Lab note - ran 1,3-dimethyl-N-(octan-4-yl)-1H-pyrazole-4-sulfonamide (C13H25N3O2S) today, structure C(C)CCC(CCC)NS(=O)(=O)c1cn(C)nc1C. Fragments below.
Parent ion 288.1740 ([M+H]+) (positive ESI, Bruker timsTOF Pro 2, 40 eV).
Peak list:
- major: 97.0760 [C5H9N2+]; 176.0492
- moderate: 95.0604 [C5H7N2+]; 96.0680 [C5H8N2+]; 159.0231; 111.0556
- minor: 79.9798 [H2NO2S+]
